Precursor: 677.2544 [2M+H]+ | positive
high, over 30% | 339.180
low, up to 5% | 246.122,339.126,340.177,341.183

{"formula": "C15H14N8O2", "precursor_ion": "C30H29N16O4+", "instrument": "Bruker timsTOF Pro 2", "collision_energy": "20/40/60 eV combined", "ccs": "260.0"}
